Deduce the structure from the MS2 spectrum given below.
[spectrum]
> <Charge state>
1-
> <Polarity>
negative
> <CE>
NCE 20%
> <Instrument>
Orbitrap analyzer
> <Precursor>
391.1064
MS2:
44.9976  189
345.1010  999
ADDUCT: [M+HCOO]-
NEUTRAL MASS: 346.1084
PRECURSOR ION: C19H20ClN2O5-
FRAGMENTS: 345.1010 C18H18ClN2O3-
FORMULA: C18H19ClN2O3
GROUPS: amide, benzene ring, pyridine, aryl chloride
SMILES: O=C(NCCc1ccc(Cl)cc1)c1ccnc(OC2CCOC2)c1
